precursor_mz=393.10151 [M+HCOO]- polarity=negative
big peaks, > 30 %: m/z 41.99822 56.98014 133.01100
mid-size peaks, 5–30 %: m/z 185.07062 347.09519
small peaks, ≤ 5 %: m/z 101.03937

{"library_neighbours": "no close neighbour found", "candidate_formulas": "C10H16N6O8 (+1.0 ppm), C9H14F2N10OS (-2.2 ppm), C10H20Cl2F2N6O (-3.1 ppm), C19H16N4OS (-3.4 ppm); 52 CHNOPSFCl formulas within 5 ppm", "formula": "C19H16N4OS", "neutral_losses": "CH2O2 (formic acid from the adduct) to 347.09519", "class": "Indoles and derivatives / Indoles", "smiles": "O=C(NCCc1c[nH]c2ccccc12)c1snnc1-c1ccccc1", "name": "EiM08-12314", "instrument": "Orbitrap ID-X, MSn scans merged into one pseudo-MS2", "collision_energy": "merged NCE 15/20/40/60"}
